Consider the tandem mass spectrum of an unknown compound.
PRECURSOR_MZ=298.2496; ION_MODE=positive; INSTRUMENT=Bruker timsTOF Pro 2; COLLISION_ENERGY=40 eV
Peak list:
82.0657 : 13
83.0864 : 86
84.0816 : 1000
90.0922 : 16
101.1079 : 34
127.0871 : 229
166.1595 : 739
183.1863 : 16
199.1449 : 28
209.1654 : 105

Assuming [M+H]+, subtracting the adduct gives 298.2496 - 1.0073 = 297.2423 Da for the neutral.
With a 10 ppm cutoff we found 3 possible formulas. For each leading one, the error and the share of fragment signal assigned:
C16H31N3O2 +2.3 ppm, 100%
C9H28FN9O +7.5 ppm, 7%
C11H29F2N7 -9.8 ppm, 2%
C16H31N3O2 accounts for m/z 166.1595 as C11H20N+, something the runner-up C9H28FN9O cannot do.
Top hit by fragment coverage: C16H31N3O2 [+2.3 ppm, RDBE 3]
Peak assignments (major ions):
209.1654 C12H21N2O+, loss of C4H11NO
166.1595 C11H20N+, loss of C5H12N2O2
127.0871 C6H11N2O+, loss of C10H21NO
84.0816 C5H10N+, loss of C11H22N2O2; tetrahydropyridinium (piperidine type)
83.0864 C6H11+, loss of C10H21N3O2
Fragment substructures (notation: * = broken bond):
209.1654 *C(=O)NC1CCCN(C2CCCCC2)C1
166.1595 *C1CCCN(C2CCCCC2)C1
127.0871 *C(=O)NC1CCCN(*)C1
84.0816 *C1CCCN(*)C1
Best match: CCC(CO)NC(=O)NC1CCCN(C2CCCCC2)C1 [C16H31N3O2]
